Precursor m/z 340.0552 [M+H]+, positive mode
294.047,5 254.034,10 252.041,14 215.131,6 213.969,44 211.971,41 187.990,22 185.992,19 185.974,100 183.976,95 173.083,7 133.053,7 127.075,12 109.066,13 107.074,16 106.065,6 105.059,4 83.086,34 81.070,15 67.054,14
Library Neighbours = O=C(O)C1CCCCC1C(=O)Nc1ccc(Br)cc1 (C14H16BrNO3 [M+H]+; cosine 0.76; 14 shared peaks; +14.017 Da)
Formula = C15H18BrNO3
Precursor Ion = C15H19BrNO3+
Smiles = Cc1ccc(NC(=O)CC2(C(=O)O)CCCC2)c(Br)c1
Instrument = Bruker timsTOF Pro 2
Collision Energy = 40 eV
Ccs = 168.2
